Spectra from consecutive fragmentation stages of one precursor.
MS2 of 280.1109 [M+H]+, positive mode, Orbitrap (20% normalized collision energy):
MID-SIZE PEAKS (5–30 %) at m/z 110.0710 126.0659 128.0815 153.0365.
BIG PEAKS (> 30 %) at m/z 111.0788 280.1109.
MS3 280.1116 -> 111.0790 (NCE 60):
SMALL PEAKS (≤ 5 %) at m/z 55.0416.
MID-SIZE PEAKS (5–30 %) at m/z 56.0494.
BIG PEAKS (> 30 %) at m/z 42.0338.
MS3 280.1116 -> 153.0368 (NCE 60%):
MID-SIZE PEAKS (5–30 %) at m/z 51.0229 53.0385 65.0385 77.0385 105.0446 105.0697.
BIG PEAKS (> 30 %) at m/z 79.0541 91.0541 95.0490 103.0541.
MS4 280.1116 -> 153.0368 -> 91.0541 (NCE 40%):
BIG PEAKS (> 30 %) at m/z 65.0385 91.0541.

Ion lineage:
C13H18N3O2S+ -(C8H9O2S)-> C5H9N3+
C13H18N3O2S+ -(C5H9N3O)-> C8H9OS+ -(CH2OS)-> C7H7+
Provide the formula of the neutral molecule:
C13H17N3O2S
Structure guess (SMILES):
Cc1ccc(S(=O)(=O)Cc2nnc(C)n2C)cc1C
